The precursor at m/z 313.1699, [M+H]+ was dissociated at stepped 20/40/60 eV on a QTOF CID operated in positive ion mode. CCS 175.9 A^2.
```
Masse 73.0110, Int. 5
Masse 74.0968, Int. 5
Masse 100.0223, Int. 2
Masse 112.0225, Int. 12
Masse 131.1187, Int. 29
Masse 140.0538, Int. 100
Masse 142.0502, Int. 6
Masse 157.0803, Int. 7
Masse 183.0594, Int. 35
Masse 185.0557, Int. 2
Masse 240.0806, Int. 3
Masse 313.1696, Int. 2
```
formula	C14H24N4O2S
fragments	183.0594 C8H11N2OS+, 157.0803 C7H13N2S+, 140.0538 C7H10NS+, 131.1187 C6H15N2O+, 112.0225 C5H6NS+, 74.0968 C4H12N+
groups	amide; urea; thiazole
smiles	CCC(NC(=O)NCC(=O)NCC(C)C)c1nc(C)cs1
name	2-({[1-(4-methyl-1,3-thiazol-2-yl)propyl]carbamoyl}amino)-N-(2-methylpropyl)acetamide
